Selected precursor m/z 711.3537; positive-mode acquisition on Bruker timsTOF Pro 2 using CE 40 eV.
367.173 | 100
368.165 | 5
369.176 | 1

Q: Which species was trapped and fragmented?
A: [2M+Na]+
Q: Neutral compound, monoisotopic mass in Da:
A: 344.1824
Q: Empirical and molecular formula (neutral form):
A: C16H23F3N4O
